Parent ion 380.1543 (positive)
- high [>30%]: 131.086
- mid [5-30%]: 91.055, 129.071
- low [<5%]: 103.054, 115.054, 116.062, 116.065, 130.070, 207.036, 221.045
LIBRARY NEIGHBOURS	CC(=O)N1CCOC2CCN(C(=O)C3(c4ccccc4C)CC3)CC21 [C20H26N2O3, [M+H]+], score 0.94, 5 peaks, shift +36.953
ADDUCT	[M+H]+
CANDIDATE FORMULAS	C20H21N5OS (+0.9 ppm), C14H23F2N5O3S (-5.1 ppm), C13H23F5N3O2P (+5.9 ppm), C16H27ClFN3O2S (-6.9 ppm); 93 CHNOPSFCl formulas within 10 ppm
FORMULA	C20H21N5OS
FRAGMENTS	131.086 C10H11+, 129.071 C10H9+, 91.055 C7H7+
GROUPS	tertiary amine, benzene ring, thiophene, pyrimidine
SMILES	CN(Cc1nnc2n(C)c(=O)c3sccc3n12)C1CCCc2ccccc21
INSTRUMENT	Bruker timsTOF Pro 2
COLLISION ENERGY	60 eV
CCS	176.6
